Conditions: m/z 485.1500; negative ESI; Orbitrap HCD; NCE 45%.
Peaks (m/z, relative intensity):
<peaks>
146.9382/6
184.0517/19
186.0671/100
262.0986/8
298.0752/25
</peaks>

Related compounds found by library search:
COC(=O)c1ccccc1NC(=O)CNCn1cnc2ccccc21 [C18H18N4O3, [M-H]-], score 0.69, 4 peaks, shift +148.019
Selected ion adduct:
[M-H]-
What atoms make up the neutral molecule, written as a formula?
C26H23ClN6O2
Any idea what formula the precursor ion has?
C26H22ClN6O2-
Fragment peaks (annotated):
298.0752 C16H13ClN3O-; 262.0986 C16H12N3O-; 186.0671 C10H8N3O-
Substructures:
amide, benzene ring, aryl chloride
Common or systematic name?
Wander
Give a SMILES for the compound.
O=C(Nc1ccc(C2=NCCN2)cc1)c1ccc(C(=O)Nc2ccc(C3=NCCN3)cc2)c(Cl)c1
